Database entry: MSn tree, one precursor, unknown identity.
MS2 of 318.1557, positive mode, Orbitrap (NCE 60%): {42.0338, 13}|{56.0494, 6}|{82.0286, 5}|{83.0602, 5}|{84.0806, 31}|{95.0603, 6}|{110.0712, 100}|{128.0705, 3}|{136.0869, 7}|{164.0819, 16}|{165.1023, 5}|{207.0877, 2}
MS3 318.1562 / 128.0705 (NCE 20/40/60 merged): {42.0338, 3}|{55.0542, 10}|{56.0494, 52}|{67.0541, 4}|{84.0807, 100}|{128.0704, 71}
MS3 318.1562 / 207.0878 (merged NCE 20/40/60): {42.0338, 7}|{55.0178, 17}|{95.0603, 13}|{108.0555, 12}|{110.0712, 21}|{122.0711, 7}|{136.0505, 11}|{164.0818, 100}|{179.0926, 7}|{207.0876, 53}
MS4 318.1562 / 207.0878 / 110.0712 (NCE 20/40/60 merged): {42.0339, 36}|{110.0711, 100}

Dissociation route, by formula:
C15H20N5O3+, minus C9H10N4O gives C6H10NO2+
C15H20N5O3+, minus C6H9NO gives C9H11N4O2+, minus C4H3NO2 gives C5H8N3+
Q: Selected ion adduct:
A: [M+H]+
Q: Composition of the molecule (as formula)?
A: C15H19N5O3
Q: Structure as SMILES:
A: Cn1cc(N2CCC(N3C(=O)C4CCCCN4C3=O)C2=O)cn1
